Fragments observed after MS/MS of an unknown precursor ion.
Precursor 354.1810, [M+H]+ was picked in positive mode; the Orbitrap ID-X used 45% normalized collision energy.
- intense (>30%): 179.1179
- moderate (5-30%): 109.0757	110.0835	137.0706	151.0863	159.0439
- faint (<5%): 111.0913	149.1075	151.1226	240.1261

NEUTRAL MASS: 353.1739
PRECURSOR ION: C20H24N3O3+
FRAGMENTS: 179.1179 C10H15N2O+, 159.0439 C10H7O2+, 151.0863 C8H11N2O+
FORMULA: C20H23N3O3
RDBE: 11
GROUPS: amide, benzene ring, furan, imidazole
SMILES: CCn1ccnc1C1OCCCC1NC(=O)c1oc2ccccc2c1C
